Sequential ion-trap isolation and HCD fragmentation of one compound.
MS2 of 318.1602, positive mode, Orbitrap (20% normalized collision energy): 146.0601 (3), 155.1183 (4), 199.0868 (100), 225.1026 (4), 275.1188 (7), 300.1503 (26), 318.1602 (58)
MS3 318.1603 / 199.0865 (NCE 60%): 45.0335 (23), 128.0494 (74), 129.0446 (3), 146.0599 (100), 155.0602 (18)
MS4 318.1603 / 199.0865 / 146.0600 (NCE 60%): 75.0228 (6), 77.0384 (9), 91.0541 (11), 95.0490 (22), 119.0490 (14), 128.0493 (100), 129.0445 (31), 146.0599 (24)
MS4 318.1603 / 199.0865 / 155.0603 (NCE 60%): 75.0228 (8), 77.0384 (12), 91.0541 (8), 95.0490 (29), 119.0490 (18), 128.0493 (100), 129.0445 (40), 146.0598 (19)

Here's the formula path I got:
C20H20N3O+, minus C8H9N gives C12H11N2O+, minus C3H3N gives C9H8NO+
C20H20N3O+, minus C8H9N gives C12H11N2O+, minus C2H4O gives C10H7N2+
adduct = [M+H]+
formula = C20H19N3O
smiles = O=C(c1ccc2ccccc2n1)N1CCN(c2ccccc2)CC1
